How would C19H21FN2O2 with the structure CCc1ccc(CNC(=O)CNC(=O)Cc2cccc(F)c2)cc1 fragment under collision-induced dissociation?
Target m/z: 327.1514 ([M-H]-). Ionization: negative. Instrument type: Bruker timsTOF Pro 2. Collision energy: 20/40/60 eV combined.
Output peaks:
191.119=999 217.098=920 109.046=250 135.026=174 327.152=130 105.071=54
Ion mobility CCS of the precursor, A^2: 182.8
